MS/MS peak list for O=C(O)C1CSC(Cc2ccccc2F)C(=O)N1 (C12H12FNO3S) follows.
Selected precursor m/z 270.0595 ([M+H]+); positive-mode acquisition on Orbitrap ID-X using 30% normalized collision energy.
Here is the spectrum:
# m/z | relative abundance [%] | Ion
58.995 | 5 | C2H3S+
76.021 | 6 | C2H6NS+
86.990 | 4 | C3H3OS+
105.000 | 4 | C3H5O2S+
109.045 | 4 | C7H6F+
138.071 | 56 | C8H9FN+
153.017 | 100 | C8H6FS+
161.014 | 6 | C5H7NO3S+
179.033 | 7 | C10H8FS+
196.059 | 19 | C10H11FNS+
225.038 | 7 | C11H10FO2S+
242.065 | 20 | C11H13FNO2S+
